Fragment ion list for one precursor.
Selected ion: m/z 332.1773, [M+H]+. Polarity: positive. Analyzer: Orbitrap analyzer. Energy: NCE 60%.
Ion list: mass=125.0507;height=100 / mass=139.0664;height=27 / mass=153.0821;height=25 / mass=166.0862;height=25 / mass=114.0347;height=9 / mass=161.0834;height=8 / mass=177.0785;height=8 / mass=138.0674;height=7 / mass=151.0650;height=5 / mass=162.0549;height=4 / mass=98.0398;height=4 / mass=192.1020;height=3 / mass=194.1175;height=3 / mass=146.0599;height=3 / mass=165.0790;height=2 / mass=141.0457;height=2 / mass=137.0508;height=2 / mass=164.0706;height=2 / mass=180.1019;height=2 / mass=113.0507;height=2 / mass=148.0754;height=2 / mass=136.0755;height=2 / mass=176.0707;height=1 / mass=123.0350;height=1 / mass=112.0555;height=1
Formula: C18H22FN3O2
Smiles: COc1cc(OC)cc(N2CCCN(c3cccc(F)n3)CC2)c1
